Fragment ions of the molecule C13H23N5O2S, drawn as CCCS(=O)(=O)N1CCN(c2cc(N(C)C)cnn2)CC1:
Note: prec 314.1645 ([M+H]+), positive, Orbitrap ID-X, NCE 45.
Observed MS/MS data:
- +++, > 30 %: 139.0977 [C6H11N4+] 151.0977 [C7H11N4+] 314.1645 [C13H24N5O2S+]
- ++, 5–30 %: 138.0899 [C6H10N4+] 163.0978 [C8H11N4+] 165.1134 [C8H13N4+] 177.1135 [C9H13N4+] 206.1402 [C10H16N5+] 208.1558 [C10H18N5+]
- +, ≤ 5 %: 122.0712 [C6H8N3+] 152.1054 [C7H12N4+] 164.1056 [C8H12N4+]
